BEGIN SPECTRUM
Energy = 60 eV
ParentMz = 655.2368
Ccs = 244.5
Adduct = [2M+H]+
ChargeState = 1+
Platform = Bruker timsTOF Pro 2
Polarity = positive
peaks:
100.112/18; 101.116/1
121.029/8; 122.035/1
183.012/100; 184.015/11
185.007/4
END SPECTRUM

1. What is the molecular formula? C15H21NO5S
2. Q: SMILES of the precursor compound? CC(C)(C)CN(CC(=O)O)C(=O)c1ccc(S(C)(=O)=O)cc1
3. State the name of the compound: 2-[N-(2,2-dimethylpropyl)-1-(4-methanesulfonylphenyl)formamido]acetic acid
